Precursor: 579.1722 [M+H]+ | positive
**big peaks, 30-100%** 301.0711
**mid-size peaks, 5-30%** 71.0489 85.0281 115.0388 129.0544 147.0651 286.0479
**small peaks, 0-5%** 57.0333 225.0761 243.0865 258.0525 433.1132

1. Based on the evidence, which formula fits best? C27H30O14
2. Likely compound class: Flavonoid glycosides
3. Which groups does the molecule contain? phenol, alcohol, methoxy, glycoside, benzene ring
4. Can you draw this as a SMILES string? COc1cc(O)c2c(=O)c(OC3OC(CO)C(O)C3OC3OC(C)C(O)C(O)C3O)c(-c3ccc(O)cc3)oc2c1
5. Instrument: Orbitrap ID-X
6. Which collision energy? stepped or merged NCE 15/20/60
